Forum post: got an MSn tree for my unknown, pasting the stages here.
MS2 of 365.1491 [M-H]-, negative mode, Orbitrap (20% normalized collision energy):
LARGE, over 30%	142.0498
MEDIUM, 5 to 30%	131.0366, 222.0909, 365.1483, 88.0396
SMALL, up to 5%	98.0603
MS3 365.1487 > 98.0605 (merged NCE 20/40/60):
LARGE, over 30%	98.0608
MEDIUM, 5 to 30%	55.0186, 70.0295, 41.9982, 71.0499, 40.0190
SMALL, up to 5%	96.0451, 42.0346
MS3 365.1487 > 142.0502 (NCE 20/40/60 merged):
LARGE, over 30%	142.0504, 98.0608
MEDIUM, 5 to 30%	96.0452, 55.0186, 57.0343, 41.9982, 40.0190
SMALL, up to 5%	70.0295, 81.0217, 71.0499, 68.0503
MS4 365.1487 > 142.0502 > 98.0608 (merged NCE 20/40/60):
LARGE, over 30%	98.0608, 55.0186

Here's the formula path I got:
C21H21N2O4- -(C16H13NO3)-> C5H8NO-
C21H21N2O4- -(C15H13NO)-> C6H8NO3- -(CO2)-> C5H8NO-
{"formula": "C21H22N2O4", "class": "Carboxylic acids and derivatives / Amino acids, peptides, and analogues", "smiles": "CC(NC(=O)CCn1ccc2ccc(OCc3ccccc3)cc21)C(=O)O"}
